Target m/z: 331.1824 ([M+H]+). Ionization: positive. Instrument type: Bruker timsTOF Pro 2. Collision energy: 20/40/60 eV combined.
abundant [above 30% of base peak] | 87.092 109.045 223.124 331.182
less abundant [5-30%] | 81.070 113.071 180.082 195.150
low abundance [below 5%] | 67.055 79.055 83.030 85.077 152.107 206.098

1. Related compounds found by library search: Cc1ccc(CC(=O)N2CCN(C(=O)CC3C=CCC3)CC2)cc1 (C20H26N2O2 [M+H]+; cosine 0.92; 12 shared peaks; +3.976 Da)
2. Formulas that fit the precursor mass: C10H25F2N6O2P (+2.0 ppm), C19H23FN2O2 (+2.3 ppm), C9H24F2N8OS (-3.2 ppm), C15H29ClF2O3 (-6.7 ppm); 40 CHNOPSFCl formulas within 10 ppm
3. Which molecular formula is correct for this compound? C19H23FN2O2
4. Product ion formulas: 223.124 C12H16FN2O+; 195.150 C11H19N2O+; 180.082 C10H11FNO+; 113.071 C5H9N2O+; 109.045 C7H6F+; 87.092 C4H11N2+; 81.070 C6H9+; 67.055 C5H7+
5. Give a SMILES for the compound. O=C(Cc1ccccc1F)N1CCN(C(=O)CC2C=CCC2)CC1
